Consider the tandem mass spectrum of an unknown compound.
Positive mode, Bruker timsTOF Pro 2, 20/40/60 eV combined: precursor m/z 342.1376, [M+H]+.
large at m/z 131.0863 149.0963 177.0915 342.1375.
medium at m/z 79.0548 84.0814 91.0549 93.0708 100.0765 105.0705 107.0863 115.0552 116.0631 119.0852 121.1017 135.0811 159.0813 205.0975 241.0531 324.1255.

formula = C16H23NO5S
groups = carboxylic acid; alcohol; sulfonamide; benzene ring; pyrrolidine
smiles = c1(CC(=O)O)c(C)cc(C)c(S(=O)(=O)N2CCC(O)C2C)c1C
